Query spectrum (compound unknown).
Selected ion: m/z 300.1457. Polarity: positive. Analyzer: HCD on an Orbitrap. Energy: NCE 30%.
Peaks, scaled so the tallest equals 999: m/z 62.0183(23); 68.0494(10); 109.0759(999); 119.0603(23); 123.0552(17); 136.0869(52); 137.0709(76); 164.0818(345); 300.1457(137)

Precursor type [M+H]+; M(neutral) = 300.1457 - 1.0073 = 299.1384 Da.
formula_candidates=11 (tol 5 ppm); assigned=C15H17N5O2; error=+0.7 ppm; rdbe=10
Fragment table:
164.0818 C8H10N3O+, loss of C7H8N2O
137.0709 C7H9N2O+, loss of C8H9N3O
136.0869 C7H10N3+, loss of C8H8N2O2
109.0759 C6H9N2+, loss of C9H9N3O2
Here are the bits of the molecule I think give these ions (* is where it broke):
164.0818 *Nc1cn(C)nc1-c1ccco1
137.0709 *C(=O)Cc1cn(C)nc1C
109.0759 *Cc1cn(C)nc1C
Match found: C15H17N5O2 / Cc1nn(C)cc1CC(=O)Nc1cn(C)nc1-c1ccco1
